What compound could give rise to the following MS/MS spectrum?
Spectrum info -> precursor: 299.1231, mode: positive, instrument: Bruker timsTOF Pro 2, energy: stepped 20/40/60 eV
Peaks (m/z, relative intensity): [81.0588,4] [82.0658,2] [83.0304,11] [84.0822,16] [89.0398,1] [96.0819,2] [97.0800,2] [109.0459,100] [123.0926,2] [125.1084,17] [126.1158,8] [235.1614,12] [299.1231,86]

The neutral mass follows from [M+H]+ as 299.1231 - 1.0073 = 298.1158 Da.
Accurate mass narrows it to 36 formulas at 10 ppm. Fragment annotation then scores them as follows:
C12H13F3N6 +1.5 ppm, 92%
C11H20F2N2O3S -1.5 ppm, 99%
C14H19FN2O2S +2.3 ppm, 99%
C9H14F4N6O -2.3 ppm, 92%
C11H17F3N2O4 +6.0 ppm, 92%
Same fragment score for C14H19FN2O2S and C11H20F2N2O3S; reported formula C14H19FN2O2S (error +2.3 ppm, RDBE 6).
My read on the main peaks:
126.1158 C7H14N2+, loss of C7H6FO2S
125.1084 C7H13N2+, loss of C7H7FO2S
109.0459 C7H6F+, loss of C7H14N2O2S; fluorobenzyl
84.0822 C5H10N+, loss of C9H10FNO2S
81.0588 C5H7N+, loss of C9H13FNO2S
Formula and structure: C14H19FN2O2S; N12CCCC1CN(S(=O)(=O)Cc1cccc(F)c1)CC2
The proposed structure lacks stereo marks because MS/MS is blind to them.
